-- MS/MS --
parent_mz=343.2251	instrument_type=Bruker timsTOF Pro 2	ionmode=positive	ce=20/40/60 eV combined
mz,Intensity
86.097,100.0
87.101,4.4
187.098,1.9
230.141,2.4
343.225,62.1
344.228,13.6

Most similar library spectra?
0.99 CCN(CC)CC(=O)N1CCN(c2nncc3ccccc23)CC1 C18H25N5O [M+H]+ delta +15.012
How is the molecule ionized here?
[M+H]+
Which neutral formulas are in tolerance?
C17H31ClN4O (-2.4 ppm), C18H26N6O (+3.0 ppm), C13H26F4N6 (+6.8 ppm), C20H35ClS (+8.8 ppm); 25 CHNOPSFCl formulas within 10 ppm
Molecular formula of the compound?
C18H26N6O
Peak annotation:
86.097 C5H12N+
Structure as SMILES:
CCN(CC)CC(=O)N1CCN(c2nc(N)c3ccccc3n2)CC1
